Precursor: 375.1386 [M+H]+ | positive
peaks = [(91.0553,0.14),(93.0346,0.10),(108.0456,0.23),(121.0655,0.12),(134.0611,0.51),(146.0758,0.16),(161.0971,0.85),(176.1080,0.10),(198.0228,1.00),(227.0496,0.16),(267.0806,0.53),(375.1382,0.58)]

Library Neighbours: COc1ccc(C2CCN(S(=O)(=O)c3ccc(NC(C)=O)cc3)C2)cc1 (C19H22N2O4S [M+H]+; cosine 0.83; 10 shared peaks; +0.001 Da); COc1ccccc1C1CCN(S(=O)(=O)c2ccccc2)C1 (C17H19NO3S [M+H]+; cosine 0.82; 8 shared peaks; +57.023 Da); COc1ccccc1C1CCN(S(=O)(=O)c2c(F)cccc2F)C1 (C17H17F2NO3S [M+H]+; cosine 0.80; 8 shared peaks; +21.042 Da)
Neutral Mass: 374.1300
Formula: C19H22N2O4S
Fragments: 267.0806 C12H15N2O3S+; 198.0228 C8H8NO3S+; 161.0971 C11H13O+; 134.0611 C8H8NO+; 91.0553 C7H7+
Diagnostic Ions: 91.0553 = benzyl/tropylium
Smiles: COc1ccccc1C1CCN(S(=O)(=O)c2ccc(NC(C)=O)cc2)C1
Instrument: Bruker timsTOF Pro 2
Collision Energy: 20/40/60 eV combined
Ccs: 186.3
